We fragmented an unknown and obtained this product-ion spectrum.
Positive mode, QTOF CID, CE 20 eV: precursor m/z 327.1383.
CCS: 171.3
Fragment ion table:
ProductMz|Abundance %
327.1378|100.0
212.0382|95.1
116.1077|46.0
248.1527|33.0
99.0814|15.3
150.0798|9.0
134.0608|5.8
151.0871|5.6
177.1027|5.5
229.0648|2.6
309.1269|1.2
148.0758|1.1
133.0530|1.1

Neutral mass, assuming [M+H]+: 327.1383 - 1.0073 = 326.1310 Da.
Within 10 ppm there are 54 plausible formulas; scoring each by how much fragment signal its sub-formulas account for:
C15H22N2O4S +3.1 ppm, 100%
C10H23ClN6O2S +5.7 ppm, 92%
C12H20F2N2O6 +6.4 ppm, 87%
Fragment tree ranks C15H22N2O4S first (+3.1 ppm, RDBE 6).
Identify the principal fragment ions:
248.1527 C14H20N2O2+, loss of CH3O2S
212.0382 C9H10NO3S+, loss of C6H13NO
177.1027 C10H13N2O+, loss of C5H10O3S
151.0871 C8H11N2O+, loss of C7H12O3S
150.0798 C8H10N2O+, loss of C7H13O3S
134.0608 C8H8NO+, loss of C7H15NO3S
116.1077 C6H14NO+, loss of C9H9NO3S
99.0814 C6H11O+, loss of C9H12N2O3S
Result: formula C15H22N2O4S, SMILES Cc1ccc(NS(C)(=O)=O)c(C(=O)NC(C)C2CCCO2)c1
